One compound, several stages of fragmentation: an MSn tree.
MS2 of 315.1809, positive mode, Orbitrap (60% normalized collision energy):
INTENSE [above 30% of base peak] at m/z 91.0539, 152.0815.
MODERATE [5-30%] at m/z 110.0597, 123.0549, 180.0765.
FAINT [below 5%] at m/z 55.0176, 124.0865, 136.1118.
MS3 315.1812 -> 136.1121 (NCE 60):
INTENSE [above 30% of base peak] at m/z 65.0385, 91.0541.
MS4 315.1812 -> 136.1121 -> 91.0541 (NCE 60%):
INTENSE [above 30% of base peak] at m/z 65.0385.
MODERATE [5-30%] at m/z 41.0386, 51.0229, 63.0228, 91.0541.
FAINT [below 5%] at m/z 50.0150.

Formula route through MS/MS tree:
C17H23N4O2+ -(C8H9N3O2)-> C9H14N+ -(C2H7N)-> C7H7+
Q: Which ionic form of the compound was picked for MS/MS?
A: [M+H]+
Q: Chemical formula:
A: C17H22N4O2
Q: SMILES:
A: CCc1cc(=O)n(CC(=O)N(CC)Cc2ccccc2)c(N)n1
